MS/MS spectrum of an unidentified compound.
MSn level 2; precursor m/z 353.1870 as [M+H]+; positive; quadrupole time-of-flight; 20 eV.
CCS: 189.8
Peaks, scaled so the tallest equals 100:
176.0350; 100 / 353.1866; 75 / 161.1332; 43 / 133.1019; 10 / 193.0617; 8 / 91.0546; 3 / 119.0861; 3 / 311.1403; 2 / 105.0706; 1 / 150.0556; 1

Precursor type [M+H]+; M(neutral) = 353.1870 - 1.0073 = 352.1797 Da.
Filtering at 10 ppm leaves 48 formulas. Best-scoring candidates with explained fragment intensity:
C18H25FN2O4 -0.3 ppm, 99%
C21H24N2O3 +2.9 ppm, 100%
C19H26F2N2S +3.5 ppm, 99%
Fragment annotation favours C21H24N2O3, with a +2.9 ppm error and RDBE of 11.
Reading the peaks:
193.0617 C9H9N2O3+, loss of C12H16
176.0350 C9H6NO3+, loss of C12H19N
161.1332 C12H17+, loss of C9H8N2O3
133.1019 C10H13+, loss of C11H12N2O3
91.0546 C7H7+, loss of C14H18N2O3; benzyl/tropylium
Cleavage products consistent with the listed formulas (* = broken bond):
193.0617 *NC(=O)c1ccc2c(c1)OCC(=O)N2
176.0350 *C(=O)c1ccc2c(c1)OCC(=O)N2
161.1332 *C(C)Cc1ccc(C(C)C)cc1
133.1019 *Cc1ccc(C(C)C)cc1
Spectrum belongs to 3-oxo-N-{1-[4-(propan-2-yl)phenyl]propan-2-yl}-3,4-dihydro-2H-1,4-benzoxazine-7-carboxamide (C21H24N2O3); structure given as CC(Cc1ccc(C(C)C)cc1)NC(=O)c1ccc2c(c1)OCC(=O)N2.
Other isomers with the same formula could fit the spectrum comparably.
